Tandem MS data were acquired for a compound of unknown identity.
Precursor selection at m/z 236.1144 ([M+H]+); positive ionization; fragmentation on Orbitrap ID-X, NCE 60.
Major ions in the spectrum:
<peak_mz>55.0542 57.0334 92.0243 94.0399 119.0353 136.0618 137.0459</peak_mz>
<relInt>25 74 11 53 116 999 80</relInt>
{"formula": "C10H13N5O2", "smiles": "CC1OC(n2cnc3c(N)ncnc32)CC1O", "name": "2',5'-Dideoxyadenosine"}
